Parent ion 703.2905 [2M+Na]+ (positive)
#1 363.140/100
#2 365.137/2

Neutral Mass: 340.1511
Formula: C16H19F3N4O
Instrument: Bruker timsTOF Pro 2
Collision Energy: 40 eV
Ccs: 244.7
